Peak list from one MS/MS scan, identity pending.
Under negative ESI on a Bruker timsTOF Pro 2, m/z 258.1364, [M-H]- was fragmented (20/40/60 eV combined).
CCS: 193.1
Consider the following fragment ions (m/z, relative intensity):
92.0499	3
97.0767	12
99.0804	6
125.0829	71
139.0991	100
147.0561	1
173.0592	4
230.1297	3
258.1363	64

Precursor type [M-H]-; M(neutral) = 258.1364 + 1.0073 = 259.1437 Da.
10 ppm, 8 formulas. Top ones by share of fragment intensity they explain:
C13H17N5O +1.4 ppm, 100%
C10H18FN5O2 -3.0 ppm, 97%
C11H22N3O2P -5.0 ppm, 97%
best_formula=C13H17N5O ppm_error=+1.4 rdbe=8
Consistent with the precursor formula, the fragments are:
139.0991 C6H11N4-, loss of C7H5NO
125.0829 C5H9N4-, loss of C8H7NO
The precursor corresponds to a C13H17N5O species with structure CC(C)(C)c1nnnn1CC(=O)Nc1ccccc1.
Other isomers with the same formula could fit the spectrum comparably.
